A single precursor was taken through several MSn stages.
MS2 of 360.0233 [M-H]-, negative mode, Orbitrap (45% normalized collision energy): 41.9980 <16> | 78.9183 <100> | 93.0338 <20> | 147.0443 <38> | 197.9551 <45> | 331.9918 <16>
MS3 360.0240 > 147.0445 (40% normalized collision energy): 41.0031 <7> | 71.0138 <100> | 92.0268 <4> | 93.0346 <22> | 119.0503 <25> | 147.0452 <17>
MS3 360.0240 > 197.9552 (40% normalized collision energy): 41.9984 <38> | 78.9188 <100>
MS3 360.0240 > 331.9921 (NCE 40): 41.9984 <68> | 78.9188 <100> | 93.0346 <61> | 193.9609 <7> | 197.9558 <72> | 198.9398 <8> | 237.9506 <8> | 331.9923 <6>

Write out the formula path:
C17H15BrNO3- -(C8H8BrNO)-> C9H7O2-
C17H15BrNO3- -(C10H10O2)-> C7H5BrNO-
C17H15BrNO3- -(C2H4)-> C15H11BrNO3-
Question: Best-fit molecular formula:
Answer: C17H16BrNO3
Question: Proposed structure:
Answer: O=C(NCC1(O)CCOc2ccccc21)c1cccc(Br)c1
